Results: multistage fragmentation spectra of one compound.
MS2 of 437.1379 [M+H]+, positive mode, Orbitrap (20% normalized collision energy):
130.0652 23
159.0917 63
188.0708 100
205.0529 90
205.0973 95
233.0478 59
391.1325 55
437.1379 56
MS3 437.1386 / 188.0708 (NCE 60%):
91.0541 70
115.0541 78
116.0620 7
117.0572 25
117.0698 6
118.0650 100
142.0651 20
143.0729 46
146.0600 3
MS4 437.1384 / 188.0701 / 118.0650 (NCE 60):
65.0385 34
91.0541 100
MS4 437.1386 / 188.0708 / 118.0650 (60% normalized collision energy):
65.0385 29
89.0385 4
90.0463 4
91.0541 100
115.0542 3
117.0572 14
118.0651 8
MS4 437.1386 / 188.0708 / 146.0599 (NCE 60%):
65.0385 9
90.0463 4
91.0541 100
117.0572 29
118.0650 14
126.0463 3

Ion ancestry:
C23H22ClN4O3+, minus C12H12ClN3O gives C11H10NO2+, minus C3H2O2 gives C8H8N+
C23H22ClN4O3+, minus C12H12ClN3O gives C11H10NO2+, minus C3H2O2 gives C8H8N+
C23H22ClN4O3+, minus C12H12ClN3O gives C11H10NO2+, minus C2H2O gives C9H8NO+
Suggest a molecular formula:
C23H21ClN4O3
Write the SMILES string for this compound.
Cc1[nH]nc(-c2ccc(Cl)cc2)c1CC(=O)NC(Cc1c[nH]c2ccccc12)C(=O)O
